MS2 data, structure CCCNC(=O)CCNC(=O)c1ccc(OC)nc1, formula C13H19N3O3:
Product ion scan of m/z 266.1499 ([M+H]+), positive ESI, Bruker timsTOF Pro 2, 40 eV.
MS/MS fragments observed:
{"m_z": [80.050,93.022,95.013,108.045,114.091,136.040,165.066],
 "rel_int": [42,31,190,199,32,999,44],
 "annotation": ["C5H6N+","C5H3NO+","","C6H6NO+","C6H12NO+","C7H6NO2+","C8H9N2O2+"]}
